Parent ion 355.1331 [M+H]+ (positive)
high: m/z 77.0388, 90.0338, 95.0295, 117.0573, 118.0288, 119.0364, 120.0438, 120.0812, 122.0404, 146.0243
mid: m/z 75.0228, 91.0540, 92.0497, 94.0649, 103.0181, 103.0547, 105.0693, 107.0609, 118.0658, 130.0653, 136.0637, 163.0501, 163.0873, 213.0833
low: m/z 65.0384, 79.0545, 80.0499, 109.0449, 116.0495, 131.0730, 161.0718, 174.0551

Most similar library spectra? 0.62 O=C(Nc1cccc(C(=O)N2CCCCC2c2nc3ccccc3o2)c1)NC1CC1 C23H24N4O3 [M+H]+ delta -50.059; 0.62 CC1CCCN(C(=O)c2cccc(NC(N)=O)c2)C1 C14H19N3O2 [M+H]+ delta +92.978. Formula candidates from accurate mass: C18H24Cl2N2O (-2.1 ppm), C12H18F4N6S (+2.4 ppm), C17H15FN6O2 (+5.0 ppm), C9H16F6N6O2 (+5.5 ppm); 88 CHNOPSFCl formulas within 10 ppm. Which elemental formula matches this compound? C17H15FN6O2. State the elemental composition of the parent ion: C17H16FN6O2+. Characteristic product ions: 77.0388 = phenyl. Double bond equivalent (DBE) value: 13. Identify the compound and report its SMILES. CC(C(=O)Nc1ccc(C(N)=O)cc1)n1nnc(-c2ccc(F)cc2)n1. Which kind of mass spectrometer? Bruker timsTOF Pro 2. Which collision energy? 60 eV. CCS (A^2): 182.0.
